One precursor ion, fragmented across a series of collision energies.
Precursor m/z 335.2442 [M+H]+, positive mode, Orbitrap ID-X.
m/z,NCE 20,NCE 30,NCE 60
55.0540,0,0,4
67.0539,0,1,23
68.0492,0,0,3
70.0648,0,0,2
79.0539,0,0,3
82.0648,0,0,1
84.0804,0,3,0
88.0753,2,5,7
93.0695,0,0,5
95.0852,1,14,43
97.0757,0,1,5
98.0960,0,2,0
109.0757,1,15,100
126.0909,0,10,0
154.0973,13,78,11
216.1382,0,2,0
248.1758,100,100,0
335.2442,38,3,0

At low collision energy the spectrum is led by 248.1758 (C14H22N3O+); at high energy, 109.0757 (C6H9N2+) takes over.
- Annotated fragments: 248.1758 C14H22N3O+; 154.0973 C7H12N3O+; 126.0909 C7H12NO+; 109.0757 C6H9N2+; 95.0852 C7H11+; 67.0539 C5H7+
- From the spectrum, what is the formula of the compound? C18H30N4O2
- SMILES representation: Cc1cc(C)n(CC(=O)NCC2(N3CCOCC3)CCCCC2)n1
